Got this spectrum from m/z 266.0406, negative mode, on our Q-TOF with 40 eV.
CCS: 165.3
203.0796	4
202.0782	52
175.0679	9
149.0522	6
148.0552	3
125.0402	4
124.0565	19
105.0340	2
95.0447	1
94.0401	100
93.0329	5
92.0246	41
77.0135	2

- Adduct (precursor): [M-H]-
- Formula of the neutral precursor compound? C11H10FN3O2S
- Annotate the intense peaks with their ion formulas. 94.0401 C4H4N3-; 92.0246 C4H2N3-
- what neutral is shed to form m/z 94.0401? C7H5FO2S
- Which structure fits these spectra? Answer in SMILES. Cc1ccc(S(=O)(=O)Nc2ncccn2)cc1F
- Exam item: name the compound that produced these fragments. 3-fluoro-4-methyl-N-(pyrimidin-2-yl)benzene-1-sulfonamide
